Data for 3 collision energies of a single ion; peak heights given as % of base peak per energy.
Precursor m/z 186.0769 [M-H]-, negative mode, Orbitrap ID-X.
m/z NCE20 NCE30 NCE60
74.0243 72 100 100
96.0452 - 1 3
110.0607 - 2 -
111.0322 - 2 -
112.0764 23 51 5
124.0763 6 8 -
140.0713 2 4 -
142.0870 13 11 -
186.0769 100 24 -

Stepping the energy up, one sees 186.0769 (C8H12NO4-) lose its lead to 74.0243 (C2H4NO2-).
Fragments	142.0870 C7H12NO2-; 112.0764 C6H10NO-; 74.0243 C2H4NO2-
Formula	C8H13NO4
Smiles	C(=O)(NCC(=O)O)C1CCOCC1
